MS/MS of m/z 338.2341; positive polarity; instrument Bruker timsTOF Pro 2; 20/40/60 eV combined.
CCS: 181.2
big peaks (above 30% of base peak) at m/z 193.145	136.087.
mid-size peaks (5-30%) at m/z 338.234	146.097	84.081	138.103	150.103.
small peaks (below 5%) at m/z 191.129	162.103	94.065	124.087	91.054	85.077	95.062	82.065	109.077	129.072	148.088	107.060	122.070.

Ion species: [M+H]+. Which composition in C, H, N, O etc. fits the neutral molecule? C20H27N5. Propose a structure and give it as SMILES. CN1CCN(c2ncc(CN3CCCC3c3ccccc3)cn2)CC1. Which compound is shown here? 2-(4-methylpiperazin-1-yl)-5-[(2-phenylpyrrolidin-1-yl)methyl]pyrimidine.
